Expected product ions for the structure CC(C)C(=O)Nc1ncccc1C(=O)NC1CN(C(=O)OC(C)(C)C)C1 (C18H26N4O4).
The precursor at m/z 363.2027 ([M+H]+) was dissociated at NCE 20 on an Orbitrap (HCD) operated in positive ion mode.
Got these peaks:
119.0728 (6), 191.0815 (43, C10H11N2O2+), 193.1084 (13, C9H13N4O+), 219.0878 (48, C10H11N4O2+), 237.0982 (36, C10H13N4O3+), 263.1501 (23, C13H19N4O2+), 307.1401 (100, C14H19N4O4+)
